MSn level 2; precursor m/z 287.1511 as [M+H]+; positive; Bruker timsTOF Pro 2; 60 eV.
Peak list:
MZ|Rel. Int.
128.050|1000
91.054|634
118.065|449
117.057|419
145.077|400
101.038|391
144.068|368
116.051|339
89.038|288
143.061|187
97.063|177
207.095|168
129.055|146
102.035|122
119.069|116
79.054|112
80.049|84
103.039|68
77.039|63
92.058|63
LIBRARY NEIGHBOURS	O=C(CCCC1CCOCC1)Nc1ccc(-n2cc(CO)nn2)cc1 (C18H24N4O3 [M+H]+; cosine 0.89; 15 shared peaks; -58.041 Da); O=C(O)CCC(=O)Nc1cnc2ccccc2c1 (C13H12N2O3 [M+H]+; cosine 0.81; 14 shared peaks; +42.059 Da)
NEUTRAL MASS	286.1430
CANDIDATE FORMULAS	C9H24Cl2N6 (-0.4 ppm), C15H18N4O2 (+3.0 ppm), C10H24FN2O4P (-6.8 ppm); 23 CHNOPSFCl formulas within 10 ppm
FORMULA	C15H18N4O2
FRAGMENTS	128.050 C9H6N+; 118.065 C8H8N+; 117.057 C8H7N+
DIAGNOSTIC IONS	77.039 = phenyl
NAME	(1S)-N-{4-[4-(hydroxymethyl)-1H-1,2,3-triazol-1-yl]phenyl}-2,2-dimethylcyclopropane-1-carboxamide
SMILES	N(C(=O)C1CC1(C)C)c1ccc(-n2cc(CO)nn2)cc1
